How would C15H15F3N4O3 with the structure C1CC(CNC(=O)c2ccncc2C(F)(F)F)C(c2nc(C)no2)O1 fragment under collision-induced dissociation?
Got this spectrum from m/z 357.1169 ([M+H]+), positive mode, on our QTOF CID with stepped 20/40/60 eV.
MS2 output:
357.117 100 <C15H16F3N4O3+>
83.050 86 <C5H7O+>
174.017 32 <C7H3F3NO+>
146.022 23 <C6H3F3N+>
167.082 21
148.038 17 <C6H5F3N+>
147.030 16
